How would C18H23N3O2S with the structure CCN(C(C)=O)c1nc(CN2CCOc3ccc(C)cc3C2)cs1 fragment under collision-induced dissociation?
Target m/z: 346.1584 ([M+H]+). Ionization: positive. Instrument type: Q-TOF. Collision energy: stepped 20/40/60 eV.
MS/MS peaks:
-----
100.0224, int 70 [C4H6NS+]
113.0177, int 119 [C4H5N2S+]
114.0379, int 86
128.0174, int 324
141.0491, int 920 [C6H9N2S+]
183.0599, int 999 [C8H11N2OS+]
304.1484, int 112 [C16H22N3OS+]
346.1589, int 924 [C18H24N3O2S+]
-----
CCS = 180.1
